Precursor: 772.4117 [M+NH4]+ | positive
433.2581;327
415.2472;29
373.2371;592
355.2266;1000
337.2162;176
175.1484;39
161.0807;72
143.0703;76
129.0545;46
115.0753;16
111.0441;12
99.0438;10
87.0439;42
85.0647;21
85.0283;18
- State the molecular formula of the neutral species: C38H58O15
- Precursor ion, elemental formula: C38H62NO15+
- Which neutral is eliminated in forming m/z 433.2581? C13H25NO9
- Which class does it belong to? Steroids and steroid derivatives / Steroid lactones
- Which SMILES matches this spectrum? COC1C(O)C(C)OC(OC2C(CO)OC(OC3CC4CCC5C(CCC6(C)C(C7=CC(=O)OC7)CCC56O)C4(C)C(OC(C)=O)C3)C(O)C2O)C1O
- Instrument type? Orbitrap ID-X
- Energy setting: NCE 20
